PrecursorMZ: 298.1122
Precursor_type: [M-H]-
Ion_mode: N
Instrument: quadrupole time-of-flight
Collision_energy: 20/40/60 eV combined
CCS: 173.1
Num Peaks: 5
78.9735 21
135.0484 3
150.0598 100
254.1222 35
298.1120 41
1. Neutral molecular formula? C14H21NO4S
2. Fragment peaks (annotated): 254.1222 C13H20NO2S-; 150.0598 C5H12NO2S-; 78.9735 HNO2S-
3. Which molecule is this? 4-[(2,2-dimethylpropanesulfonamido)methyl]-2-methylbenzoic acid
4. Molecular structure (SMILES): Cc1cc(CNS(=O)(=O)CC(C)(C)C)ccc1C(=O)O
